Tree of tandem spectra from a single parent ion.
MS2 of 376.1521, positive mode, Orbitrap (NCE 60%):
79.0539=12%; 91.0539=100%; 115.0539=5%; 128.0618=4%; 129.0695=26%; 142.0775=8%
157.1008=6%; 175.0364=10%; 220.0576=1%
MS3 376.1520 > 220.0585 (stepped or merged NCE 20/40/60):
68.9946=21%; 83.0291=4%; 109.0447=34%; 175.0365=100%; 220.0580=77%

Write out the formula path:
C21H21F3NO2+ -(C12H12)-> C9H9F3NO2+
{"adduct": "[M+H-H2O]+", "formula": "C21H22F3NO3", "smiles": "O=C(Cc1ccc(OC(F)(F)F)cc1)NC1CCC(O)(c2ccccc2)CC1"}
